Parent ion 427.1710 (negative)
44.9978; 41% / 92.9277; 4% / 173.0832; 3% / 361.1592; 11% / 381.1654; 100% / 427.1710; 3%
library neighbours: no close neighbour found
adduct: [M+HCOO]-
formula: C17H21F3N6O
groups: tertiary amine; urea; pyridine; pyrrolidine; imidazole; trifluoromethyl
smiles: FC(F)(F)CN1CCC(CNC(=O)NCc2ccnc(-n3ccnc3)c2)C1
instrument: Orbitrap ID-X
collision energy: NCE 20%
